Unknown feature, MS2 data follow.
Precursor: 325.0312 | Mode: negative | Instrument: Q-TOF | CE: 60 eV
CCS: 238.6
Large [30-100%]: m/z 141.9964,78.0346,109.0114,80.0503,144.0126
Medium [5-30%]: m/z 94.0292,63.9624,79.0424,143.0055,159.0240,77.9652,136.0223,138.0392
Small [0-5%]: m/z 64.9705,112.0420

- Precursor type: [M-H]-
- Suggest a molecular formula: C13H14N2O4S2
- SMILES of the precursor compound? O=C(O)c1cc(S(=O)(=O)N2CCc3sccc3C2)cn1C
